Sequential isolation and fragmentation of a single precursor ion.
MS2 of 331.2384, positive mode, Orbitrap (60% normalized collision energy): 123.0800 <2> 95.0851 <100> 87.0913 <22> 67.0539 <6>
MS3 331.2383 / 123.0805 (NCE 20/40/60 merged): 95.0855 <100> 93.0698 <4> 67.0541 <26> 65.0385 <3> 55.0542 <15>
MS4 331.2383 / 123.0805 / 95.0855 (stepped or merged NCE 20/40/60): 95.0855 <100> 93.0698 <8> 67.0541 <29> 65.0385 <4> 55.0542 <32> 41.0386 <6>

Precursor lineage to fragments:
C20H31N2O2+, minus C12H20N2O gives C8H11O+, minus CO gives C7H11+
Adduct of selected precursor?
[M+H]+
Molecular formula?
C20H30N2O2
Deduced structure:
O=C(C1CC2CCC1C2)N1CCN(C(=O)C2CC3CCC2C3)CC1
